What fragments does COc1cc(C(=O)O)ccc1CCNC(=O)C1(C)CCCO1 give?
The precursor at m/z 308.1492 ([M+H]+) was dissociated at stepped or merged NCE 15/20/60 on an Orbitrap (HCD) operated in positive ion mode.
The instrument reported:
BIG PEAKS:
43.0177, 85.0645, 308.1493
MID-SIZE PEAKS:
179.0702, 196.0967
SMALL PEAKS:
79.0538, 105.0695
